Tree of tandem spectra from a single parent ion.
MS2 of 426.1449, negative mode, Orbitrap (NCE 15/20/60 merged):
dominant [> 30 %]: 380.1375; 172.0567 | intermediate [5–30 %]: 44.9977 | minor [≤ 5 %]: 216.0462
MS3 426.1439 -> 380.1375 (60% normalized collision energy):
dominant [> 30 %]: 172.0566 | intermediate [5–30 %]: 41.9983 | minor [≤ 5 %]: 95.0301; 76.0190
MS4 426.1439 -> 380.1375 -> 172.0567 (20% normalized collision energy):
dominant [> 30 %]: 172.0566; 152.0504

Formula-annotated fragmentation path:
C20H20F4N3O3- -(CH2O2)-> C19H18F4N3O- -(C8H11F3N2O)-> C11H7FN-
What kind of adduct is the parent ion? [M+HCOO]-. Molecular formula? C19H19F4N3O. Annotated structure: O=C(NC1CCN(CC(F)(F)F)CC1)c1ccc(-c2cccc(F)c2)nc1.
